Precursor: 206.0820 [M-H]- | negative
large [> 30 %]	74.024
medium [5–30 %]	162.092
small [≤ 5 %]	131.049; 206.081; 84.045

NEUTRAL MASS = 207.0895
FORMULA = C11H13NO3
FRAGMENTS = 162.092 C10H12NO-, 131.049 C9H7O-, 74.024 C2H4NO2-
DIAGNOSTIC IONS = 74.024 = glycinate
GROUPS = carboxylic acid, amide, benzene ring
SMILES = C(=O)(O)CNC(=O)CCc1ccccc1
NAME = Phenylpropionylglycine
INSTRUMENT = Orbitrap ID-X
COLLISION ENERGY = 30% (normalized)
